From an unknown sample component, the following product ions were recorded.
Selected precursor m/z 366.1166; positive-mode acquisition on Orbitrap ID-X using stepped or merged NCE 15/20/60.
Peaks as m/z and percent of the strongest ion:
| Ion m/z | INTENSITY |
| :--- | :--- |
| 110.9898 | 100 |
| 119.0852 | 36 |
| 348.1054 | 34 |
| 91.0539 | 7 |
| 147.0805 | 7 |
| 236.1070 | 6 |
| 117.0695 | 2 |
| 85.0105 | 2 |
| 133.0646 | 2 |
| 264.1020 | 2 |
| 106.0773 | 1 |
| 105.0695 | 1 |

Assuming [M+H]+, what neutral mass results? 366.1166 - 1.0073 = 365.1093 Da.
Mass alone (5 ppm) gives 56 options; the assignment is C21H19NO3S, error +2.1 ppm, RDBE 13.
Fragment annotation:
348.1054 C21H18NO2S+, loss of water (H2O)
147.0805 C10H11O+, loss of C11H9NO2S
119.0852 C9H11+, loss of C12H9NO3S
110.9898 C5H3OS+, loss of C16H17NO2
91.0539 C7H7+, loss of C14H13NO3S
Parts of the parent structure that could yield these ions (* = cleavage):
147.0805 *CC(=O)c1ccc(C)c(C)c1
110.9898 *C(=O)c1cccs1
Structure: Cc1ccc(C(=O)COc2cccc(NC(=O)c3cccs3)c2)cc1C (C21H19NO3S).
